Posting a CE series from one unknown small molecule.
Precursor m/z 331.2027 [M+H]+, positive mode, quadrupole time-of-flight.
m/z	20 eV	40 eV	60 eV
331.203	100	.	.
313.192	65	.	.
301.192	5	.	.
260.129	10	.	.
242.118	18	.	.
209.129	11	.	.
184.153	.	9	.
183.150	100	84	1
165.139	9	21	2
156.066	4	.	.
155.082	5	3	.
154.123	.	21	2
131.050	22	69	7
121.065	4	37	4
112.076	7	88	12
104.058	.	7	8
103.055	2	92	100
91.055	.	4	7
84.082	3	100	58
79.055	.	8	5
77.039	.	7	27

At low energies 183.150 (C10H19N2O+) dominates the spectrum; 103.055 (C8H7+) does so at high energies.
Major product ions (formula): 313.192 C19H25N2O2+, 260.129 C15H18NO3+, 242.118 C15H16NO2+, 209.129 C11H17N2O2+, 183.150 C10H19N2O+, 165.139 C10H17N2+, 154.123 C9H16NO+, 131.050 C9H7O+
Formula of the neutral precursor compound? C19H26N2O3
Resolved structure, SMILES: c1ccccc1C(CO)C(=O)N1CCCC(C(=O)NCC2CC2)C1
